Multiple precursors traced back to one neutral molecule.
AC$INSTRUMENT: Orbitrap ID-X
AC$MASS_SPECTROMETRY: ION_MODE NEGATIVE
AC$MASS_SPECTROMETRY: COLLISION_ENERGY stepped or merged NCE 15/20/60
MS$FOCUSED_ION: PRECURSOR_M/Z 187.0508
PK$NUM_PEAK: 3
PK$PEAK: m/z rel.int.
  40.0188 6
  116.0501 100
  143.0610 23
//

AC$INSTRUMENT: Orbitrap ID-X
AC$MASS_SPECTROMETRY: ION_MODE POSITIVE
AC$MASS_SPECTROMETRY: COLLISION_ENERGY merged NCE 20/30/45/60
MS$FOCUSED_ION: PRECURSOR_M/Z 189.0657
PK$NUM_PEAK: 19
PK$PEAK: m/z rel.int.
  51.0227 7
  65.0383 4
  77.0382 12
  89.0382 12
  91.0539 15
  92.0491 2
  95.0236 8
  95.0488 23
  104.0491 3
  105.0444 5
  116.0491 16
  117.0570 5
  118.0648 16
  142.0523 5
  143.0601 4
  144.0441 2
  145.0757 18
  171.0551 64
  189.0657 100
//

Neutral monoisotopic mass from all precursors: 188.0581 from 187.0508 as [M-H]-; 188.0584 from 189.0657 as [M+H]+.
FORMULA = C10H8N2O2
FRAGMENTS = from the [M-H]- precursor, 143.0610 C9H7N2-
CLASS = Organoheterocyclic compounds > Azoles
SMILES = c1cnn(-c2ccccc2)c1C(=O)O
